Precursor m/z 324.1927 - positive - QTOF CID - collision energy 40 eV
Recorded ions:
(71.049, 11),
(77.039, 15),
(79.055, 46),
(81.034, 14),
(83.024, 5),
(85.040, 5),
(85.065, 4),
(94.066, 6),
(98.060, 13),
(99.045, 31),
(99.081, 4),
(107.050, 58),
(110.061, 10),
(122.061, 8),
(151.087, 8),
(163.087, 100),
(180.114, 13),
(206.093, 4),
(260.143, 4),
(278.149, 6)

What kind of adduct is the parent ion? [M+H]+. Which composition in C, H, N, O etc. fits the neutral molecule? C16H25N3O4. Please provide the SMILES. o1nc(C)nc1C1CC(O)C(CNC(=O)C2CC(OCC)C2)C1.
